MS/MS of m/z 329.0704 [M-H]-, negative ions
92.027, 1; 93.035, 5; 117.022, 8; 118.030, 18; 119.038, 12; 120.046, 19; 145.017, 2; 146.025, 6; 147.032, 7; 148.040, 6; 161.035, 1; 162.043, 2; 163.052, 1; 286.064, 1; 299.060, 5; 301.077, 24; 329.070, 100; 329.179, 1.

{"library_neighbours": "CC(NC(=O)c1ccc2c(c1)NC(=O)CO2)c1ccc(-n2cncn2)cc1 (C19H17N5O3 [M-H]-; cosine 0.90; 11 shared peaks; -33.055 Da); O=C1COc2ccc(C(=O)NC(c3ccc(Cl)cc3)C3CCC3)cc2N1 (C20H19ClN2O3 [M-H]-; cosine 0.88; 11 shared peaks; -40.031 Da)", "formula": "C17H15ClN2O3", "fragments": "301.077 C16H14ClN2O2-; 299.060 C16H12ClN2O2-; 148.040 C8H6NO2-; 146.025 C8H4NO2-; 120.046 C7H6NO-; 118.030 C7H4NO-; 93.035 C6H5O-", "neutral_losses": "CO (carbon monoxide) to 301.077; CH2O (formaldehyde) to 299.060", "smiles": "c1ccc(Cl)cc1C(C)NC(=O)c1ccc2c(c1)NC(=O)CO2", "instrument": "Bruker timsTOF Pro 2", "collision_energy": "20/40/60 eV combined", "ccs": "188.2"}
